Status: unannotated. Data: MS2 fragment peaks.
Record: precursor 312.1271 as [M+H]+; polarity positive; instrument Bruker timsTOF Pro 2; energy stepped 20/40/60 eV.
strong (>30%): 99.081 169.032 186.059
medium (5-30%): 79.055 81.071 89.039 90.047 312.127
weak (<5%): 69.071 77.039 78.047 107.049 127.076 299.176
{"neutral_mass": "311.1191", "precursor_ion": "C15H22NO4S+", "fragments": "186.059 C8H12NO2S+; 169.032 C8H9O2S+; 99.081 C6H11O+; 90.047 C7H6+; 81.071 C6H9+", "diagnostic_ions": "77.039 = phenyl", "formula": "C15H21NO4S", "rdbe": "6", "groups": "amide; sulfone; benzene ring", "smiles": "CC1(C(=O)NCc2cccc(S(C)(=O)=O)c2)CCOCC1"}
